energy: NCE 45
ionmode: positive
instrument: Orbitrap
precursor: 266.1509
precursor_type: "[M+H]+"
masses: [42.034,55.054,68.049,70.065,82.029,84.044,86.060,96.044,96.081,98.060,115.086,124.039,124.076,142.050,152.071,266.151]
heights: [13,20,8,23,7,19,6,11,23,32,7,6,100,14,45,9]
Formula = C13H19N3O3
Smiles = Cc1nc(C(C)C)oc1C(=O)N1CCC(C(N)=O)C1
